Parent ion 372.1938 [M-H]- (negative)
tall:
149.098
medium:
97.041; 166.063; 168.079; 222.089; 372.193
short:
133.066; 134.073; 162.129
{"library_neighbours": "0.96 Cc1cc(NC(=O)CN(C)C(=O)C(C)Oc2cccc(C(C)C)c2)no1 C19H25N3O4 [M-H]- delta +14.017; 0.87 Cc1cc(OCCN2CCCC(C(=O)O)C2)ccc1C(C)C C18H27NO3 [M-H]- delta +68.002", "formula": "C20H27N3O4", "rdbe": "9", "groups": "amide, benzene ring", "smiles": "Cc1cc(NC(=O)CN(C)C(=O)C(C)Oc2ccc(C(C)(C)C)cc2)no1", "name": "2-(4-tert-butylphenoxy)-N-methyl-N-{[(5-methyl-1,2-oxazol-3-yl)carbamoyl]methyl}propanamide", "instrument": "Bruker timsTOF Pro 2", "collision_energy": "20/40/60 eV combined", "ccs": "198.9"}
